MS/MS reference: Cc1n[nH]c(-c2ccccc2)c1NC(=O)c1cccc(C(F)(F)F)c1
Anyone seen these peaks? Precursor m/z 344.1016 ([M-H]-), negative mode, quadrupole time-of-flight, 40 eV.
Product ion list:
mz: 145.0270; 198.0675; 344.1017; 180.0259; 102.0354; 200.0316; 183.0412
rel_int: 100; 89; 10; 9; 4; 3; 2
ann: C7H4F3-; C11H8N3O-; C18H13F3N3O-; -; C7H4N-; -; -
CCS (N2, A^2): 179.3
